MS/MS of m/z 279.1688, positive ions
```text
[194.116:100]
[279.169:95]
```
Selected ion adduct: [M+H]+. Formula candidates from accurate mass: C9H23N6O2P (-1.8 ppm), C10H23ClN6O (-2.4 ppm), C13H21F3N2O (+3.3 ppm), C16H20F2N2 (+7.4 ppm), C10H22N4O5 (+9.0 ppm); 14 CHNOPSFCl formulas within 10 ppm. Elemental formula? C13H21F3N2O. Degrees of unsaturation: 3. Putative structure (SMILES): CC1(C)CN(CC(=O)NC2CC2)CCC1C(F)(F)F. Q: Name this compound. N-cyclopropyl-2-[3,3-dimethyl-4-(trifluoromethyl)piperidin-1-yl]acetamide. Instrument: Bruker timsTOF Pro 2. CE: 20 eV. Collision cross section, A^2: 159.6.
